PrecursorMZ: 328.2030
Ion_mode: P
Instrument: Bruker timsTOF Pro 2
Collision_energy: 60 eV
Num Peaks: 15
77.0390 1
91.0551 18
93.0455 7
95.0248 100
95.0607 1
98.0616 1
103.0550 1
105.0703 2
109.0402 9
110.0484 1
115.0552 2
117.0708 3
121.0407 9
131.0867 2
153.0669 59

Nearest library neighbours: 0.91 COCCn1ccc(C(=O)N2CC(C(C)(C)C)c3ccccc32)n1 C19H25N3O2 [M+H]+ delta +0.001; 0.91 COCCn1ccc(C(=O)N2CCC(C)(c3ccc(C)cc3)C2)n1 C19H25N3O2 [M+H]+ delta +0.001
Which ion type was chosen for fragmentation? [M+H]+
Composition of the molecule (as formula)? C19H25N3O2
Which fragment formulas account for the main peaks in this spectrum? 153.0669 C7H9N2O2+, 95.0248 C4H3N2O+, 91.0551 C7H7+
Annotated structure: COCCn1ccc(C(=O)N2CCCC(C)(c3ccccc3)C2)n1
